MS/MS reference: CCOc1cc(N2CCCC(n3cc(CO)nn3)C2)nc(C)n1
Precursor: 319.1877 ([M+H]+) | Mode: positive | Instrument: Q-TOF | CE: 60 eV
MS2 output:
68.014:111 80.050:62[C5H6N+] 82.066:188[C5H8N+] 84.081:333[C5H10N+] 95.061:128[C5H7N2+] 106.066:78 109.040:320[C5H5N2O+] 123.056:106[C6H7N2O+] 123.092:93 134.061:87 138.067:488[C6H8N3O+] 147.092:110[C9H11N2+] 151.087:999[C8H11N2O+] 164.082:213[C8H10N3O+] 190.098:212[C10H12N3O+] 192.114:934[C10H14N3O+]
